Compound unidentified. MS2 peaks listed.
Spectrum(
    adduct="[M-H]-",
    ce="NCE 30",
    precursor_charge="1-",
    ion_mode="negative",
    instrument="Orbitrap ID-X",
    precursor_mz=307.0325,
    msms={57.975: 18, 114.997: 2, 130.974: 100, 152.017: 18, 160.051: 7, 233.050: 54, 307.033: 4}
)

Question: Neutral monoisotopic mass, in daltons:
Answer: 308.0402
Question: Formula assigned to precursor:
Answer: C12H11N4O2S2-
Question: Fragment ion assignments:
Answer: 152.017 C7H6NOS-, 130.974 C3H3N2S2-, 57.975 CNS-
Question: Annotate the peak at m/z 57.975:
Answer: CNS-
Question: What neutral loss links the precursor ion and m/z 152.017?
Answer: C5H5N3OS
Question: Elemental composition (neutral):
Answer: C12H12N4O2S2
Question: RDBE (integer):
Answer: 9
Question: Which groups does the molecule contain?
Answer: amide; nitrile; thioether; furan
Question: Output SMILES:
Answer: Cc1nnc(SCC(=O)Nc2oc(C)c(C)c2C#N)s1
